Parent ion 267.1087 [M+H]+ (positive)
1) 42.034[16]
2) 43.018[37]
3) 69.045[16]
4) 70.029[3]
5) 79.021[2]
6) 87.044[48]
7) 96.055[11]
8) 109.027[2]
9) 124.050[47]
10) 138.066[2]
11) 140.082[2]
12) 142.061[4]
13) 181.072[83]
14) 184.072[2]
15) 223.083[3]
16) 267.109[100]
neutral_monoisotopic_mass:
266.1015
Chemical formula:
C11H14N4O4
Which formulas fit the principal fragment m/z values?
223.083 C9H11N4O3+; 181.072 C7H9N4O2+; 87.044 C4H7O2+; 43.018 C2H3O+
Any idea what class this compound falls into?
Purines and purine derivatives
Structure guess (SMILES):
Cn1c(=O)c2c(ncn2CC2OCCO2)n(C)c1=O
Which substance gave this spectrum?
Doxofylline
MS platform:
Orbitrap ID-X, MSn scans merged into one pseudo-MS2
Collision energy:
stepped or merged NCE 20/30/40/60
